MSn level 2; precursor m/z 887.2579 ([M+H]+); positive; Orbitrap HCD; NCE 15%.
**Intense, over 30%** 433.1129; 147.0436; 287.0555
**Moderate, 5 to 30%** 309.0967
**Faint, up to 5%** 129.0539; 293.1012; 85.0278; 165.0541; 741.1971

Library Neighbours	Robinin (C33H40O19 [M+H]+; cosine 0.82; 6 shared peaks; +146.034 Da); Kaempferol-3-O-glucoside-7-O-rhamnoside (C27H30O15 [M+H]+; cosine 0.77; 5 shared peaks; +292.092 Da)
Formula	C42H46O21
Precursor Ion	C42H47O21+
Diagnostic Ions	147.0436 = coumaroyl acylium
Class	Flavonoids / Flavonoid glycosides
Groups	ester; phenol; alcohol; glycoside; benzene ring
Smiles	CC1OC(OCC2OC(Oc3c(-c4ccc(O)cc4)oc4cc(OC5OC(C)C(O)C(O)C5O)cc(O)c4c3=O)C(O)C(O)C2OC(=O)C=Cc2ccc(O)cc2)C(O)C(O)C1O
